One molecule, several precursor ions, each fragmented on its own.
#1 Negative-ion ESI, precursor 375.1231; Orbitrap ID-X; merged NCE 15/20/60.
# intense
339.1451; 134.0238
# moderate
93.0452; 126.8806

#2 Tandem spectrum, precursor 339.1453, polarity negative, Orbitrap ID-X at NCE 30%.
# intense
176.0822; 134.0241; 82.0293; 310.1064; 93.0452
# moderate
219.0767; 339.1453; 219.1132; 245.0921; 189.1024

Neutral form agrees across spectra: 340.1537 from 375.1231 as [M+Cl]-; 340.1526 from 339.1453 as [M-H]-.
formula: C18H20N4O3
fragments: from the [M-H]- precursor, 310.1064 C16H14N4O3-, 176.0822 C9H10N3O-, 134.0241 C7H4NO2-, 93.0452 C5H5N2-, 82.0293 C4H4NO-
smiles: CCOc1ccc(NC(=O)N2CCN(c3cccnc3)C(=O)C2)cc1
